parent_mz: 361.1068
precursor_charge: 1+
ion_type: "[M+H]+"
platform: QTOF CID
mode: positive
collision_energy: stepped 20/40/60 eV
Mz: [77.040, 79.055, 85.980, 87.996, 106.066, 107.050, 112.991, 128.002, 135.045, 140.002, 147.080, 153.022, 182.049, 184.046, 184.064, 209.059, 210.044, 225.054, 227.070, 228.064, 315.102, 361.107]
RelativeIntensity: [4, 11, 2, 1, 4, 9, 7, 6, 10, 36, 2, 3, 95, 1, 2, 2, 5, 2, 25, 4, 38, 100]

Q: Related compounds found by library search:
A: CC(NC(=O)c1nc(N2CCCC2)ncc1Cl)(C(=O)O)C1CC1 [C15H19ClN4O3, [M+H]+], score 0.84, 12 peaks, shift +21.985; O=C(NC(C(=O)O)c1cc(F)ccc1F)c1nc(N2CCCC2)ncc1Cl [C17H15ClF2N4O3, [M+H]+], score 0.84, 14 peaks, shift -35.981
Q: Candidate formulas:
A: C22H16O5 (-0.7 ppm), C17H17ClN4O3 (+1.7 ppm), C12H17FN6O4S (-5.8 ppm), C14H21ClN4O3S (-7.7 ppm), C12H13N10O2P (+9.6 ppm); 120 CHNOPSFCl formulas within 10 ppm
Q: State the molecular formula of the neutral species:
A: C17H17ClN4O3
Q: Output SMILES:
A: O=C(NC(C(=O)O)c1ccccc1)c1nc(N2CCCC2)ncc1Cl
Q: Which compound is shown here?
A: (2R)-2-{[5-chloro-2-(pyrrolidin-1-yl)pyrimidin-4-yl]formamido}-2-phenylacetic acid
